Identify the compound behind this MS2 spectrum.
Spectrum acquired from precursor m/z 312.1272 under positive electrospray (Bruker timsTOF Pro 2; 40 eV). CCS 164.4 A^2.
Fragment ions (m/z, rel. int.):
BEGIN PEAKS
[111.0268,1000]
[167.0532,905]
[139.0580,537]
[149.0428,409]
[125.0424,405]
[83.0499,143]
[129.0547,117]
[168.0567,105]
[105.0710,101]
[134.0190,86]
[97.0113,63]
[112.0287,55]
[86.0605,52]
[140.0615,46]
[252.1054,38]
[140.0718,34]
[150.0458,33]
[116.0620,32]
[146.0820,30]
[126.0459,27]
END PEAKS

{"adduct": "[M+H]+", "formula": "C15H21NO4S", "smiles": "Cc1ccc(CCCC(=O)NC2(CC(=O)O)CCOC2)s1"}
